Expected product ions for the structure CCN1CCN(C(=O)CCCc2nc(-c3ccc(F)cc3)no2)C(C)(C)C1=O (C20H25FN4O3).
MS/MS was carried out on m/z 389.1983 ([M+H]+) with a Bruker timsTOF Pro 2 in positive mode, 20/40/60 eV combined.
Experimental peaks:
+++ [over 30%]	233.073 [C12H10FN2O2+] / 389.199 [C20H26FN4O3+] / 303.162 [C16H20FN4O+] / 140.108 [C8H14NO+] / 137.052 [C7H6FN2+] / 191.063 [C10H8FN2O+]
++ [5 to 30%]	167.119 / 205.078 [C11H10FN2O+] / 126.092 [C7H12NO+] / 157.135 [C8H17N2O+] / 304.154 / 129.140 [C7H17N2+] / 139.124 [C8H15N2+] / 276.115 [C14H15FN3O2+] / 112.077 [C6H10NO+] / 253.155 / 361.205 [C19H26FN4O2+] / 151.067 [C8H8FN2+]
CCS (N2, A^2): 194.6
